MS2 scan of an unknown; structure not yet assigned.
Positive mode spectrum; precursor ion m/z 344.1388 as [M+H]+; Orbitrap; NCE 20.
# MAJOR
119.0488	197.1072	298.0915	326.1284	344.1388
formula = C21H17N3O2
name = 3-(4-(1,3-dioxoisoindolin-2-yl)butyl)-1H-indole-5-carbonitrile
smiles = O=C1c2ccccc2C(=O)N1CCCCc1c[nH]c2ccc(C#N)cc12
